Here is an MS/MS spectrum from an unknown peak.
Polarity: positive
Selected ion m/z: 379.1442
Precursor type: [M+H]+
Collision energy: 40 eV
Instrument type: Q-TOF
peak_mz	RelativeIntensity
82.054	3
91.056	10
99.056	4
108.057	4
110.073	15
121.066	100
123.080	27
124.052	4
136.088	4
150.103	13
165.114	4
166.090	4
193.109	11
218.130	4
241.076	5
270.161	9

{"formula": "C17H22N4O4S", "groups": "lactam; methoxy; sulfonamide; benzene ring; pyrazole", "smiles": "COc1cccc(CS(=O)(=O)NC2CCCN(c3ccnn3C)C2=O)c1"}
